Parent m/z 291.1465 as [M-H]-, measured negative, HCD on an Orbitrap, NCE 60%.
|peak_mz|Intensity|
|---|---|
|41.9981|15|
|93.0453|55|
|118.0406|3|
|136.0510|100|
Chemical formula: C14H20N4O3
Determine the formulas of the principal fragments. 136.0510 C6H6N3O-, 93.0453 C5H5N2-, 41.9981 CNO-
Are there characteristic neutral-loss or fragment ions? 41.9981 = cyanate
Structure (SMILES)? CC1(C)CC(NC(=O)Nc2ccc(C(N)=O)nc2)CCO1
